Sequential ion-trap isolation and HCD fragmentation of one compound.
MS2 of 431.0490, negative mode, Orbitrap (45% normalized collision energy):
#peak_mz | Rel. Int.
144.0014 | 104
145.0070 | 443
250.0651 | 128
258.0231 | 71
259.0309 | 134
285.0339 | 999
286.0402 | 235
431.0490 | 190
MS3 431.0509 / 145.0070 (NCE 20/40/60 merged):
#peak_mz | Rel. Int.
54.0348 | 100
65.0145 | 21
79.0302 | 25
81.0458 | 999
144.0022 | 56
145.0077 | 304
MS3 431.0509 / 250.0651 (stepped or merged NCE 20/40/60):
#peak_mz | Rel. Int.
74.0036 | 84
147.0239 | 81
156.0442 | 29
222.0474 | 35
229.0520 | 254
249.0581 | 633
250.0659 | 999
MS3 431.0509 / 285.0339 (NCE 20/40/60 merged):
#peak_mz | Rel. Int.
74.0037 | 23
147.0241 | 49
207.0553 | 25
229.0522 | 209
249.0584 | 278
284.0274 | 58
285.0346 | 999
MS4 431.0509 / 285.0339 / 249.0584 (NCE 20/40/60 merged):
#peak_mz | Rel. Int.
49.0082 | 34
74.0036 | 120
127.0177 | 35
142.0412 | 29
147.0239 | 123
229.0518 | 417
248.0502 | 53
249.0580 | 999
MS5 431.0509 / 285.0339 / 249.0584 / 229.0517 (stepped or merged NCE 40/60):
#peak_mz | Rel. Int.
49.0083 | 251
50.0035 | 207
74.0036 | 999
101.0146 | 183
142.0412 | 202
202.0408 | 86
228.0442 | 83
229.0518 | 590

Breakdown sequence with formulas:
C18H13ClFN6O2S-, minus C14H8ClFN4 gives C4H5N2O2S-
{"adduct": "[M-H]-", "formula": "C18H14ClFN6O2S", "smiles": "Cn1cc(S(=O)(=O)Nc2nc3ccccc3nc2Nc2ccc(F)c(Cl)c2)cn1"}
